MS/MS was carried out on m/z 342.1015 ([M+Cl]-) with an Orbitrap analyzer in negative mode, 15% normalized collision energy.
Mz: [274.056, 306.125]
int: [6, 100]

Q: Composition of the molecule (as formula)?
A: C18H17N3O2
Q: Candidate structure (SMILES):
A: c1ccc2ncn(CC(=O)Nc3cc(C)ccc3C)c(=O)c2c1
